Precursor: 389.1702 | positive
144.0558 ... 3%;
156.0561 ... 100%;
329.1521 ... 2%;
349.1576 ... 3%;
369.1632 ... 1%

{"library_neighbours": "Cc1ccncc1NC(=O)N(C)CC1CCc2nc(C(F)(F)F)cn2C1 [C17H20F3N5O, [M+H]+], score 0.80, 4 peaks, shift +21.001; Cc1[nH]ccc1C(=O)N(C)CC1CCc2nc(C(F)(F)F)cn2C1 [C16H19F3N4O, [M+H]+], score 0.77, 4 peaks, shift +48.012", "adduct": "[M+H]+", "candidate_formulas": "C19H19F3N6 (+1.5 ppm), C18H29O7P (-5.6 ppm), C10H29N8O2PS2 (+9.5 ppm); 112 CHNOPSFCl formulas within 10 ppm", "formula": "C19H19F3N6", "precursor_ion": "C19H20F3N6+", "groups": "tertiary amine; nitrile; pyridine; imidazole; trifluoromethyl", "smiles": "n12cc(C(F)(F)F)nc1CCC(CN(C)Cc1cnc3ccc(C#N)cn13)C2", "instrument": "Bruker timsTOF Pro 2", "collision_energy": "40 eV", "ccs": "180.2"}
